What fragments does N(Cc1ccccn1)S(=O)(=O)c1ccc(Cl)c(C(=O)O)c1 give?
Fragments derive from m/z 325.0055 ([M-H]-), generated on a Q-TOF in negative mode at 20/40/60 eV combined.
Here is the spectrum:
ABUNDANT (> 30 %): 245.038 [C12H9N2O2S-]	281.015 [C12H10ClN2O2S-]
LESS ABUNDANT (5–30 %): 138.985 [C6H3O2S-]
LOW ABUNDANCE (≤ 5 %): 77.039 [C6H5-]	94.994	117.046	174.962 [C6H4ClO2S-]	325.005 [C13H10ClN2O4S-]
